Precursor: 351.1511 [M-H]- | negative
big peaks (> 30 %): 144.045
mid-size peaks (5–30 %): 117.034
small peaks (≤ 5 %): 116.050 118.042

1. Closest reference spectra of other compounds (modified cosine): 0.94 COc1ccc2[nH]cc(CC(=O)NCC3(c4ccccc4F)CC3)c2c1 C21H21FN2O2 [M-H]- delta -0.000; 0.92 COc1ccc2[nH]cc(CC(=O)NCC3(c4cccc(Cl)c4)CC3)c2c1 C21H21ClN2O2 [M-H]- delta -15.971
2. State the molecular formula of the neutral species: C21H21FN2O2
3. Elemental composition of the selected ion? C21H20FN2O2-
4. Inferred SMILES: COc1ccc2[nH]cc(CC(=O)NCC3(c4cccc(F)c4)CC3)c2c1
5. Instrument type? Bruker timsTOF Pro 2
6. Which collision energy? 60 eV
7. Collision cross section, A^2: 181.0
